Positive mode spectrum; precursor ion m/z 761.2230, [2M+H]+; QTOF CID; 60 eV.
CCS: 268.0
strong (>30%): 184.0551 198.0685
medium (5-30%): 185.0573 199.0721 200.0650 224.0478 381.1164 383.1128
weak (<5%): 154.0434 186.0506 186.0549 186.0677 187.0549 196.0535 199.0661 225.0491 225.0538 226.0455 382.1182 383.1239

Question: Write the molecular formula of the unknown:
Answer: C17H21ClN4O2S
Question: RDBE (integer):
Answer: 9
Question: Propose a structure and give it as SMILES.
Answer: CCCCc1nnc(NC(=O)N2CCOC(c3ccccc3Cl)C2)s1
Question: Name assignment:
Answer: N-(5-butyl-1,3,4-thiadiazol-2-yl)-2-(2-chlorophenyl)morpholine-4-carboxamide
